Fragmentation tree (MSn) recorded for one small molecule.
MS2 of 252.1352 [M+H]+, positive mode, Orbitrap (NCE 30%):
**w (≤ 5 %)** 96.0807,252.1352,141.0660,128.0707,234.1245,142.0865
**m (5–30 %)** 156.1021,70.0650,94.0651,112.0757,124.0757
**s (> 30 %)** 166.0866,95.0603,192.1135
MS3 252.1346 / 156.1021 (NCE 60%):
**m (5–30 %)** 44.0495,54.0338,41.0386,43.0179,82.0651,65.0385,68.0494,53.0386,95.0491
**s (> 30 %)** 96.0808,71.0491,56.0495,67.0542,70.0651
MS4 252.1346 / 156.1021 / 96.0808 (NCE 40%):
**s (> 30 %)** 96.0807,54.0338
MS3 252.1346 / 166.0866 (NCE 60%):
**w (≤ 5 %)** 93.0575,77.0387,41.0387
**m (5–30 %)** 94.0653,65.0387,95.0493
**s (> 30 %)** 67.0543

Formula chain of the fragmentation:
C12H18N3O3+, minus C4H4N2O gives C8H14NO2+, minus C2H4O2 gives C6H10N+
C12H18N3O3+, minus C3H6N2O gives C9H12NO2+
{"formula": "C12H17N3O3", "smiles": "c1ccn(C(C)C(=O)N2CCCC2CC(=O)O)n1"}
